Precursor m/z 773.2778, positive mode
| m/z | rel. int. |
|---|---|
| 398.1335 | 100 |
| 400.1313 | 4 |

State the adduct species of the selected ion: [2M+Na]+. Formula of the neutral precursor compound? C19H25N3OS2. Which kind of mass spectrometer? Bruker timsTOF Pro 2. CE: 40 eV. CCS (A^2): 269.8.
